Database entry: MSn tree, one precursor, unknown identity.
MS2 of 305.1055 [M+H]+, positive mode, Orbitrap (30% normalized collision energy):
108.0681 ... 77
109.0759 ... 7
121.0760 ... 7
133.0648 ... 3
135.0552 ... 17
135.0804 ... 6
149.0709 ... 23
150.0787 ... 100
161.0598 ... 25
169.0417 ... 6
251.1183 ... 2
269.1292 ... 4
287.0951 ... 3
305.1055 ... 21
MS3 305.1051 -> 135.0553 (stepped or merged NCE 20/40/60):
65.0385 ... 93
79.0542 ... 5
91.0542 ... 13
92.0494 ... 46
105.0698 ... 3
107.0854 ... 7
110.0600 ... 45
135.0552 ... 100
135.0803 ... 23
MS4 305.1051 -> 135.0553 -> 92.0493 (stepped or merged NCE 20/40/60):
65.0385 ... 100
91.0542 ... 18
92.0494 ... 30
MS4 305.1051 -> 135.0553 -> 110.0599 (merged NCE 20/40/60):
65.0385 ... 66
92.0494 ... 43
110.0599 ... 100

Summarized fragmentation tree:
C16H18ClN2O2+ -(C9H11ClO)-> C7H7N2O+ -(CHNO)-> C6H6N+
Question: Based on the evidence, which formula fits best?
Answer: C16H17ClN2O2
Question: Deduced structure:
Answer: O(CC(=O)Nc1cccc(C)n1)c1c(C)cc(C)cc1Cl
